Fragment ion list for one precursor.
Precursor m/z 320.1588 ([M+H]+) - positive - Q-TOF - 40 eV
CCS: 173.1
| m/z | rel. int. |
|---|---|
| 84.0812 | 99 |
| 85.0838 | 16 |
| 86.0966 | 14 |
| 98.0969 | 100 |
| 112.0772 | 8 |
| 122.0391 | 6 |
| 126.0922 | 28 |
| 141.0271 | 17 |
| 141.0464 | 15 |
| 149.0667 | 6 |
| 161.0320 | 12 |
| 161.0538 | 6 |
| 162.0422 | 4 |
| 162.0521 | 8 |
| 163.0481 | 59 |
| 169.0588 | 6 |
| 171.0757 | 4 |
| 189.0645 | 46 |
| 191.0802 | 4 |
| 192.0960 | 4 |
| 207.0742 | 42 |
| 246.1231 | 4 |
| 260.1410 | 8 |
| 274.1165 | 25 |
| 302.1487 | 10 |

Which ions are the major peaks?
302.1487 C14H19F3N3O+; 260.1410 C14H18N3O2+; 189.0645 C8H8F3N2+; 163.0481 C6H6F3N2+; 126.0922 C7H12NO+; 98.0969 C6H12N+; 86.0966 C5H12N+; 84.0812 C5H10N+
Annotation, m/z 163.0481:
C6H6F3N2+
So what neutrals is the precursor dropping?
H2O (water) to 302.1487
MolecularFormula:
C14H20F3N3O2
Suggested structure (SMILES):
O=C(Cn1cc(CCCO)c(C(F)(F)F)n1)N1CCCCC1
Identify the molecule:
2-[4-(3-hydroxypropyl)-3-(trifluoromethyl)-1H-pyrazol-1-yl]-1-(piperidin-1-yl)ethan-1-one
